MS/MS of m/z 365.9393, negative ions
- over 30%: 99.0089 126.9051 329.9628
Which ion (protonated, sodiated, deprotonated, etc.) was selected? [M+Cl]-
Suggest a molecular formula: C11H10INO3
Precursor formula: C11H10ClINO3-
Which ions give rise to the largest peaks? 329.9628 C11H9INO3-; 126.9051 I-; 99.0089 C4H3O3-
Diagnostic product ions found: 126.9051 = iodide
Calc. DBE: 7
Which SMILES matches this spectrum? O=C(O)C1CC(=O)N(c2ccc(I)cc2)C1
MS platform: Orbitrap ID-X
CE: NCE 15/20/60 merged
